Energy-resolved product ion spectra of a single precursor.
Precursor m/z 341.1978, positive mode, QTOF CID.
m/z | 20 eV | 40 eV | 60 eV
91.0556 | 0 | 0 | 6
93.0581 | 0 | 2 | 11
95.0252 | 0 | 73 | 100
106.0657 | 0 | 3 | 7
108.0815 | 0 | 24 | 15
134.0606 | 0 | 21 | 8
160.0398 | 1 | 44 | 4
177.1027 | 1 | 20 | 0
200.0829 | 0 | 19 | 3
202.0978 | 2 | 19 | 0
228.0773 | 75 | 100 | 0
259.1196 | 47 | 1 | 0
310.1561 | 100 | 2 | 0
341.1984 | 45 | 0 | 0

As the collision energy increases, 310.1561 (C18H20N3O2+) gives way to 95.0252 (C4H3N2O+) as the dominant ion.
Q: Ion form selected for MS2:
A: [M+H]+
Q: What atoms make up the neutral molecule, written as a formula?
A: C19H24N4O2
Q: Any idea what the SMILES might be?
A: CNC(=O)c1cccc(NC(=O)c2cnn(C3CCCCC3)c2)c1C
